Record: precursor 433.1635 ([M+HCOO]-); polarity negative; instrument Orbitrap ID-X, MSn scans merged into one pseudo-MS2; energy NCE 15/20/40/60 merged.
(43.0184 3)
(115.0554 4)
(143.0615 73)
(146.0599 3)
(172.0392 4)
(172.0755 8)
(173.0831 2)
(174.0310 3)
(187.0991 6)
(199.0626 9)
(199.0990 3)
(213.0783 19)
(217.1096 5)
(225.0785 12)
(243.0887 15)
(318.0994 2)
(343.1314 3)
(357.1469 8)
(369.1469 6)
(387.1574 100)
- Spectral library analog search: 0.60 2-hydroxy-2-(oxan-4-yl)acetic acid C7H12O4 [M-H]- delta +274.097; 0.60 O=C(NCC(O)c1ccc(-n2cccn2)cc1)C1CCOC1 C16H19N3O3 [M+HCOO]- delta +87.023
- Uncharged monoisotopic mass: 388.1648
- Elemental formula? C21H20N6O2
- Top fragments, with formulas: 387.1574 C21H19N6O2-, 357.1469 C20H17N6O-, 243.0887 C12H11N4O2-, 225.0785 C12H9N4O-, 213.0783 C11H9N4O-, 199.0626 C10H7N4O-, 172.0755 C9H8N4-, 143.0615 C9H7N2-
- Functional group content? amide, benzene ring, morpholine, imidazole, pyrazole
- Which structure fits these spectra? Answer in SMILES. O=C(Nc1ccc2nc(N3CCOCC3)[nH]c2c1)c1cn[nH]c1-c1ccccc1
